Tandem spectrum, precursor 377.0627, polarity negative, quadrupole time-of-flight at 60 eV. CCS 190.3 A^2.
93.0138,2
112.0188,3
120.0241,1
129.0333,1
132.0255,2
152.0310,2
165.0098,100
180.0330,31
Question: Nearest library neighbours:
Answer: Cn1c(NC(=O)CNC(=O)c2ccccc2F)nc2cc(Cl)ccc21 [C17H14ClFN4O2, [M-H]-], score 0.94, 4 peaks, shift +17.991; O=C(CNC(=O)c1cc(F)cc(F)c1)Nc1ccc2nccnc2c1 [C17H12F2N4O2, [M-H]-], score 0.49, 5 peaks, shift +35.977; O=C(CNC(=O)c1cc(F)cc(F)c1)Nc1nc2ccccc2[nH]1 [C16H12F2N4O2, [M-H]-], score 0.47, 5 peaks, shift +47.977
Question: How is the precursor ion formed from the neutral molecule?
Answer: [M-H]-
Question: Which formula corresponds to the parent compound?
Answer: C17H13ClF2N4O2
Question: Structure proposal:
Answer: Cn1c(NC(=O)CNC(=O)c2ccc(F)cc2F)nc2cc(Cl)ccc21
Question: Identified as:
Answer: N-(5-chloro-1-methyl-1H-1,3-benzodiazol-2-yl)-2-[(2,4-difluorophenyl)formamido]acetamide
